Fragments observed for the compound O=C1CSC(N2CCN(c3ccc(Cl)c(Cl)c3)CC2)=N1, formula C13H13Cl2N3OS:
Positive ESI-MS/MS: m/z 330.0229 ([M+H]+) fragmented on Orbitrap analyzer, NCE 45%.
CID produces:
large [>30%]: 115.0323 [C4H7N2S+]	143.0273 [C5H7N2OS+]	153.0339	188.0028 [C8H8Cl2N+]
medium [5-30%]: 56.0494 [C3H6N+]	169.0430 [C7H9N2OS+]	171.9716 [C7H4Cl2N+]	330.0229 [C13H14Cl2N3OS+]
